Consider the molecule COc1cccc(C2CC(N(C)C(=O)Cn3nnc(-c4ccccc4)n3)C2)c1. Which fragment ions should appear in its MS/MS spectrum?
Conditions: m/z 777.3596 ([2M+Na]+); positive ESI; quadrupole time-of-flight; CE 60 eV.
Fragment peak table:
Abundant, > 30 %: 161.0973, 372.1694
Less abundant, 5–30 %: 154.1241, 159.0786, 218.1036, 232.1310, 262.0859
Ion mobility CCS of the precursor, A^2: 276.4
